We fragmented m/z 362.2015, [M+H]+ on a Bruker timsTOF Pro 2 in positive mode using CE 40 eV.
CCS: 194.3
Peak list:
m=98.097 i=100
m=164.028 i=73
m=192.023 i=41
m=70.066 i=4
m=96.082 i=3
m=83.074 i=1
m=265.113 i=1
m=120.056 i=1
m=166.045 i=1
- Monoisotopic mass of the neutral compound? 361.1936
- Formula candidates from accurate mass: C18H27N5OS (+1.6 ppm), C16H32N3O2PS (-2.9 ppm), C14H27N5O6 (-5.3 ppm), C18H24FN5O2 (+7.8 ppm), C14H29F2NO7 (+8.3 ppm); 38 CHNOPSFCl formulas within 10 ppm
- Elemental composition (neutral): C18H27N5OS
- SMILES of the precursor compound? CC(C)CN(C(=O)c1cnc(-c2cnn(C)c2)s1)C1CCN(C)CC1
- Which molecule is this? 2-(1-methyl-1H-pyrazol-4-yl)-N-(1-methylpiperidin-4-yl)-N-(2-methylpropyl)-1,3-thiazole-5-carboxamide
